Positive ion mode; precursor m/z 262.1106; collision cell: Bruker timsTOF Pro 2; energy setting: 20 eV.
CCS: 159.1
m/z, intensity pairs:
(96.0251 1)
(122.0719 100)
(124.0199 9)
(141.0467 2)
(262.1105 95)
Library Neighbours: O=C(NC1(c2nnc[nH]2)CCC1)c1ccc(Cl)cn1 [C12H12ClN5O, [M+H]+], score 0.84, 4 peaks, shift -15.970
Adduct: [M+H]+
Neutral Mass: 261.1026
Candidate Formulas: C9H13F2N5O2 (-1.6 ppm), C12H12FN5O (+2.8 ppm), C7H15N7O2S (+9.7 ppm); 18 CHNOPSFCl formulas within 10 ppm
Formula: C12H12FN5O
Fragments: 124.0199 C6H3FNO+
Smiles: O=C(NC1CCCn2ncnc21)c1cncc(F)c1
